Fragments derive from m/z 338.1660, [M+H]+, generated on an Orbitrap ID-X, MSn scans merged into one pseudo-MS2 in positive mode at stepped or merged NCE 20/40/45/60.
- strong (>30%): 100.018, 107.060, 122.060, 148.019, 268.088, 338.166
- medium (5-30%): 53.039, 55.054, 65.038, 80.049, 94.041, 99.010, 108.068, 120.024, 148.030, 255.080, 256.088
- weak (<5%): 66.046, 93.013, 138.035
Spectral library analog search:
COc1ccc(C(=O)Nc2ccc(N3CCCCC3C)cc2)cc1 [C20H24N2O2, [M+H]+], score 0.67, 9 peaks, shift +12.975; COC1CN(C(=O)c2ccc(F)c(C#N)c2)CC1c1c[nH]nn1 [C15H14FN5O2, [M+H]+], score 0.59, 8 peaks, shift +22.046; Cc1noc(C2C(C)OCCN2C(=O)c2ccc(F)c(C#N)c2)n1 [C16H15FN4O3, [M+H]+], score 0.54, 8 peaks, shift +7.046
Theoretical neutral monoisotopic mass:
337.1590
Which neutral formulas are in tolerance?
C10H18F3N9O (+0.2 ppm), C20H20FN3O (-0.9 ppm), C12H24FN5O3S (+1.0 ppm), C9H22F3N5O5 (+4.2 ppm), C15H23N5O2S (+4.4 ppm); 19 CHNOPSFCl formulas within 5 ppm
Proposed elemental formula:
C20H20FN3O
Peak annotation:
148.019 C8H3FNO+; 122.060 C7H8NO+; 100.018 C7H2N+
How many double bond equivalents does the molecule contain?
12
Tentative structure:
CC1CCCCN1c1ccc(NC(=O)c2ccc(C#N)cc2F)cc1
